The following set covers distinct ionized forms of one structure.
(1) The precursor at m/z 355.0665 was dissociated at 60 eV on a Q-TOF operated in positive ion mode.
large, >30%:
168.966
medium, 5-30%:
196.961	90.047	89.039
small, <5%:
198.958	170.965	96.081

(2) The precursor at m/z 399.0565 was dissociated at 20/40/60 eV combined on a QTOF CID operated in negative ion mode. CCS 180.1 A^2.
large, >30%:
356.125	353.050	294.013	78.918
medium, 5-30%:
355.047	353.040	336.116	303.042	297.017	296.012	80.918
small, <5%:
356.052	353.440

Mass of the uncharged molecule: 354.0592 from 355.0665 as [M+H]+; 354.0583 from 399.0565 as [M+HCOO]-.
Question: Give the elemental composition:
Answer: C15H19BrN2O3
Question: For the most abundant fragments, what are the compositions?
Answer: from the [M+H]+ precursor, 196.961 C8H6BrO+; 168.966 C7H6Br+; 90.047 C7H6+; 89.039 C7H5+
Question: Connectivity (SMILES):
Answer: Cc1c(Br)cccc1C(=O)N1CCCC(O)(CC(N)=O)C1
